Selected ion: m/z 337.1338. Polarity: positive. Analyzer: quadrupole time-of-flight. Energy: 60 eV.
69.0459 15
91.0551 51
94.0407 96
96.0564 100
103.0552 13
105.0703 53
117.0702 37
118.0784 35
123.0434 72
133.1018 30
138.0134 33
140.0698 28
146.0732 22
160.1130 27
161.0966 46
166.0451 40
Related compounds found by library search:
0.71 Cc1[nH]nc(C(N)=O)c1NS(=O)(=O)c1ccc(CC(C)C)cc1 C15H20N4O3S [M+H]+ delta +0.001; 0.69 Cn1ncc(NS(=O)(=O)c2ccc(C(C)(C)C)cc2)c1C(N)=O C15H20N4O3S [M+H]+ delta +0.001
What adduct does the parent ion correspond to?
[M+H]+
Give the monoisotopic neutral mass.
336.1256
Which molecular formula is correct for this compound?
C15H20N4O3S
IHD?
8
Can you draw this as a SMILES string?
Cn1cc(NS(=O)(=O)c2ccc(C(C)(C)C)cc2)c(C(N)=O)n1
